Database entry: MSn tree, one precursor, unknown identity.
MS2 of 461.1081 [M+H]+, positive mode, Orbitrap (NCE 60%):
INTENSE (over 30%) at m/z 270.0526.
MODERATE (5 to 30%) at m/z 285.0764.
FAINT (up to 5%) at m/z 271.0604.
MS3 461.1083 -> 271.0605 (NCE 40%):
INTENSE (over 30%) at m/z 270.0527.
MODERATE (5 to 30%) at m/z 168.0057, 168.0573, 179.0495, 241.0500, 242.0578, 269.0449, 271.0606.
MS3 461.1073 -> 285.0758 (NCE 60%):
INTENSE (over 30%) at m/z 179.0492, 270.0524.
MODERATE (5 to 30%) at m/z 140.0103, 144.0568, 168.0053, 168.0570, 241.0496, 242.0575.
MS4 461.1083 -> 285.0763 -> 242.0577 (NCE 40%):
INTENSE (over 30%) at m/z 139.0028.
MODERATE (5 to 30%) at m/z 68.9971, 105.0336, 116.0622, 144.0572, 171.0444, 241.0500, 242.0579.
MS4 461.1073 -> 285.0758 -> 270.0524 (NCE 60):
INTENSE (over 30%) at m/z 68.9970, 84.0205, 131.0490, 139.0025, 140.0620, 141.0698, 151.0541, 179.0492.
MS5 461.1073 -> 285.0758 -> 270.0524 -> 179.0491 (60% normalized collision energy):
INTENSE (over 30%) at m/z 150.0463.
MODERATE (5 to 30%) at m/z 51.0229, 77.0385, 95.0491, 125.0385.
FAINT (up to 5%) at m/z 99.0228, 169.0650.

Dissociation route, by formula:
C22H21O11+ -(C7H10O6)-> C15H11O5+
C22H21O11+ -(C6H8O6)-> C16H13O5+ -(C2H3O)-> C14H10O4+
C22H21O11+ -(C6H8O6)-> C16H13O5+ -(CH3)-> C15H10O5+
Q: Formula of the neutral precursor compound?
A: C22H20O11
Q: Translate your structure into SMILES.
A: COc1c(OC2OC(C(=O)O)C(O)C(O)C2O)cc(O)c2c(=O)cc(-c3ccccc3)oc12
Q: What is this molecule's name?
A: Wogonoside
